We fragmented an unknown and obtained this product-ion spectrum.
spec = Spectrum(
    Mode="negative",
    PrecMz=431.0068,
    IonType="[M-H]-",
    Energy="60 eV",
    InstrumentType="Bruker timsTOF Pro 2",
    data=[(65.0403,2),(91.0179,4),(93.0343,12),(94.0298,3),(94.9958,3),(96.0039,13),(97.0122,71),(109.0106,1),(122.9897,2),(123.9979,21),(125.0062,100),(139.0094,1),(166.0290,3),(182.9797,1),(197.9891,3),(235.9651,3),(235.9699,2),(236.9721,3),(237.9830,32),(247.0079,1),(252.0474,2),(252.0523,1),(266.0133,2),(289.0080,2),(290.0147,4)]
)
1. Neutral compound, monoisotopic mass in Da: 432.0136
2. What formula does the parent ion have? C17H17Cl2N2O3S2-
3. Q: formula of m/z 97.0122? C5H5S-
4. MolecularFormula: C17H18Cl2N2O3S2
5. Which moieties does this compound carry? amide; sulfonamide; benzene ring; thiophene; aryl chloride
6. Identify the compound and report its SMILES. CS(=O)(=O)NCCc1ccc(C(=O)N2CCc3c(ccc(Cl)c3Cl)C2)s1
7. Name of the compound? N-{2-[5-(5,6-dichloro-1,2,3,4-tetrahydroisoquinoline-2-carbonyl)thiophen-2-yl]ethyl}methanesulfonamide
